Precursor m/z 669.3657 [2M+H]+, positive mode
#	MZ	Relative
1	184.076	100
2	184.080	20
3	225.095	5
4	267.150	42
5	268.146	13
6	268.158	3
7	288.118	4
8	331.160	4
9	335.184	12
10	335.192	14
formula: C20H22N4O
precursor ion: C40H45N8O2+
groups: amide, benzene ring, pyridine, piperidine, imidazole
smiles: Cc1ccc2nc(C)cc(C(=O)N3CCCC(n4ccnc4)C3)c2c1
name: 4-[3-(1H-imidazol-1-yl)piperidine-1-carbonyl]-2,6-dimethylquinoline
instrument: Bruker timsTOF Pro 2
collision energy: 60 eV
ccs: 252.3
